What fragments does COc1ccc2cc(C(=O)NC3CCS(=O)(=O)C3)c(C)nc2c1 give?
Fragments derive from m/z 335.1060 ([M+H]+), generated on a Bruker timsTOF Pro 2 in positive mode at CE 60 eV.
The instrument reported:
mz,intensity,formula
102.0471,3,
115.0549,5,
116.0514,3,
129.0579,18,C9H7N+
130.0418,2,
140.0498,2,C10H6N+
141.0577,9,
145.0655,12,
157.0527,23,
172.0762,100,C11H10NO+
200.0712,15,C12H10NO2+
